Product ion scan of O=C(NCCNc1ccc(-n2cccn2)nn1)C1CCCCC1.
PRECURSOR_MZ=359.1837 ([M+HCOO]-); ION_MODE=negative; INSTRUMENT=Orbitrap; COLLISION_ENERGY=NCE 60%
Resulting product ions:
• (203.1036,0.09)
• (160.0616,0.45)
• (126.0914,0.10)
• (109.0511,0.03)
• (67.0294,0.09)
• (50.0030,0.02)
• (44.9976,1.00)
• (41.9980,0.03)
